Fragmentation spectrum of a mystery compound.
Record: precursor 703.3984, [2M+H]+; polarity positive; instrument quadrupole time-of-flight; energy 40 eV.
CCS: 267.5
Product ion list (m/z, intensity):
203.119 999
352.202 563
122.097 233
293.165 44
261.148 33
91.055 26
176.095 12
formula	C21H25N3O2
groups	amide, lactam, aniline nitrogen, benzene ring
smiles	CC(Nc1ccc(N2CCCC2=O)cc1)C(=O)N(C)Cc1ccccc1
